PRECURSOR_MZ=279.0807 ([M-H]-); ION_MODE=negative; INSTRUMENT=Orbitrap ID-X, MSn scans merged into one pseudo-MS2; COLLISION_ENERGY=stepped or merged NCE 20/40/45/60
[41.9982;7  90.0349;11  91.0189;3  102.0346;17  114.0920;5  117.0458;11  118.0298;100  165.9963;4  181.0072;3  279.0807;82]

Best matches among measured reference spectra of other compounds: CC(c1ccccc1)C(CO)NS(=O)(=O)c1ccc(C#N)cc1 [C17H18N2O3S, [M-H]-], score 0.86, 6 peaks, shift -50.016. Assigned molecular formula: C13H16N2O3S. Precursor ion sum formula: C13H15N2O3S-. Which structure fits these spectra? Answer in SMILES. CC(C)CCC(=O)NS(=O)(=O)c1cccc(C#N)c1.
